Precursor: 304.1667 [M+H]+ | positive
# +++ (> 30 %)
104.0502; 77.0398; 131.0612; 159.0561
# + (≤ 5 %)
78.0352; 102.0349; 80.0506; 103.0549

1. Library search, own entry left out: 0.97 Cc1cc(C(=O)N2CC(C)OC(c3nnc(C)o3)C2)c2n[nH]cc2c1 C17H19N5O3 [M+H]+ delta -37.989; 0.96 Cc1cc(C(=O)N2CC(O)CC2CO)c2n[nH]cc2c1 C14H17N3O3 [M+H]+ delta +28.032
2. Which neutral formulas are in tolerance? C8H23ClFN7O2 (+2.8 ppm), C16H21N3O3 (+3.7 ppm), C11H19F2N7O (-8.2 ppm); 22 CHNOPSFCl formulas within 10 ppm
3. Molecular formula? C16H21N3O3
4. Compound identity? 2-{[1-(5-methyl-2H-indazole-7-carbonyl)piperidin-3-yl]oxy}ethan-1-ol
5. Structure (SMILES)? Cc1cc(C(=O)N2CCCC(OCCO)C2)c2n[nH]cc2c1
6. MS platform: Bruker timsTOF Pro 2
7. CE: 60 eV
